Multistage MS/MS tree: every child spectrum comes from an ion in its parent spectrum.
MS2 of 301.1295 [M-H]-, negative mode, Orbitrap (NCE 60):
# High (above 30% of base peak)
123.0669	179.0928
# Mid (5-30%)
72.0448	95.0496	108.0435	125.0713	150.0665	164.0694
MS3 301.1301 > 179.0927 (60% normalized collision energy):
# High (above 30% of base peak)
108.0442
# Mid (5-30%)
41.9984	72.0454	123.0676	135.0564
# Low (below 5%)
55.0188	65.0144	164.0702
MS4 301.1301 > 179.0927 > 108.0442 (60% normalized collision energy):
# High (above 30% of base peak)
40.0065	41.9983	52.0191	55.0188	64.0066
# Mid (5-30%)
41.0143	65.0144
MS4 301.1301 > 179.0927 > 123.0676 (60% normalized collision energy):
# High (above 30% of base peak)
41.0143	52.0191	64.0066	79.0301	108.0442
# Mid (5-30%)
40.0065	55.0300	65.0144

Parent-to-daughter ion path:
C15H17N4O3- -(C7H6O2)-> C8H11N4O- -(C4H7O)-> C4H4N4-
C15H17N4O3- -(C7H6O2)-> C8H11N4O- -(C3H4O)-> C5H7N4-
1. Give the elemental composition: C15H18N4O3
2. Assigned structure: Cc1cc(C(=O)Nc2nn(C)c3c2CC(C)C(=O)N3)c(C)o1
